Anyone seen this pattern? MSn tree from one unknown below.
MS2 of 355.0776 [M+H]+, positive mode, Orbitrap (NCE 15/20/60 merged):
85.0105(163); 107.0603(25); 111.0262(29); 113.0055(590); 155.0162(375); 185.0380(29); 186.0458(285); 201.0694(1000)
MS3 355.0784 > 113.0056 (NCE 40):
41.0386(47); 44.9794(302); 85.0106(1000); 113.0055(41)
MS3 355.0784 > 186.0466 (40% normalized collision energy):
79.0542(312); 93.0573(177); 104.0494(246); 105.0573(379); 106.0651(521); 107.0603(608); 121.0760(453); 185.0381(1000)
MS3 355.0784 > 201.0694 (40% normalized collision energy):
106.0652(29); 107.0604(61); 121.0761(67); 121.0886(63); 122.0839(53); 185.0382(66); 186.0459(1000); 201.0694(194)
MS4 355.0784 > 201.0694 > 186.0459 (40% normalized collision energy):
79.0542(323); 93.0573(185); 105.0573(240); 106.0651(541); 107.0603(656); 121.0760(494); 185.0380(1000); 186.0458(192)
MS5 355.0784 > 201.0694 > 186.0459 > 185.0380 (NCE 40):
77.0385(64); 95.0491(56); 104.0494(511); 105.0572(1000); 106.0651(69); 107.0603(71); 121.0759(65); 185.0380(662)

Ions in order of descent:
C15H19N2O4S2+ -(C10H14N2O3S)-> C5H5OS+
C15H19N2O4S2+ -(C7H6O2S)-> C8H13N2O2S+ -(CH3)-> C7H10N2O2S+ -(H)-> C7H9N2O2S+
Which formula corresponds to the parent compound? C15H18N2O4S2. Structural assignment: c1(C(CC(=O)O)NS(=O)(=O)c2cccc(N(C)C)c2)cccs1.
